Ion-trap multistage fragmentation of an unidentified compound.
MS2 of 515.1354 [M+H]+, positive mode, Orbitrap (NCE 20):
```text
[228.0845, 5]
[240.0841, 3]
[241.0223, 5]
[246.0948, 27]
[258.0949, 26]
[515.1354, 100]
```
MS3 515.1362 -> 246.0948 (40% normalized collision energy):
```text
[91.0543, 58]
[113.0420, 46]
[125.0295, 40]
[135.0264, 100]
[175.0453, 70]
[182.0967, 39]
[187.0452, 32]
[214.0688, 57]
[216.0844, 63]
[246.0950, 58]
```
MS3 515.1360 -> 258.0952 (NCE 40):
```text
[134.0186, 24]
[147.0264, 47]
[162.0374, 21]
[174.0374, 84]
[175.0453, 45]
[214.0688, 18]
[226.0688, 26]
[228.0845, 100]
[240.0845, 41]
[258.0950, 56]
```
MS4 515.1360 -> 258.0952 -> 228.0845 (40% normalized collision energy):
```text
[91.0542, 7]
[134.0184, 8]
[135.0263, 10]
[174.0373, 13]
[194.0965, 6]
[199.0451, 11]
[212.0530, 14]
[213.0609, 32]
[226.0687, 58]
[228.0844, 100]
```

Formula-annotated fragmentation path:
C25H22F3N4O3S+ -(C11H6F3N3O2)-> C14H16NOS+
C25H22F3N4O3S+ -(C10H6F3N3O2)-> C15H16NOS+ -(CH2O)-> C14H14NS+
FORMULA	C25H21F3N4O3S
SMILES	O=C(NCC1(c2nc(-c3ccccc3)cs2)CCOCC1)c1cccc(-c2noc(C(F)(F)F)n2)c1
